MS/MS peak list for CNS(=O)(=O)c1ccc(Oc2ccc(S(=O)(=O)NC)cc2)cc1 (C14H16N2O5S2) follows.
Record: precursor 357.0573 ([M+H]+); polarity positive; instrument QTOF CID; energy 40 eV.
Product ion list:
- small [up to 5%]: 140.0632 [C11H8+], 278.0485
- medium [5 to 30%]: 107.0492, 139.0550 [C11H7+], 141.0699 [C11H9+], 167.0495 [C12H7O+], 170.0968
- large [over 30%]: 168.0577 [C12H8O+]
CCS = 193.3
